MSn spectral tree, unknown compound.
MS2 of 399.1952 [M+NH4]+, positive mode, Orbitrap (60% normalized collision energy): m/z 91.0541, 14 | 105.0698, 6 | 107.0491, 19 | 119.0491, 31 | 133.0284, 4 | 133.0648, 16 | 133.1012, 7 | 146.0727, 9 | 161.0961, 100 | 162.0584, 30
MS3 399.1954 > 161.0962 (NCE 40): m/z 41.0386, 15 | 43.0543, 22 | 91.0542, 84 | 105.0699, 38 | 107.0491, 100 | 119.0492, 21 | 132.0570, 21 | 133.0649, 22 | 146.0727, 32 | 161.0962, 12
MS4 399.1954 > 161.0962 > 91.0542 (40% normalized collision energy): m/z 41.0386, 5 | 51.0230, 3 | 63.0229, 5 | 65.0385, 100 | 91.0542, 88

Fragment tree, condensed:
C19H31N2O5S+ -(C8H18N2O4S)-> C11H13O+ -(C4H6O)-> C7H7+
{"formula": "C19H27NO5S", "smiles": "COCCN(C(=O)C1CC(C)(C)Oc2ccccc21)C1CCS(=O)(=O)C1"}
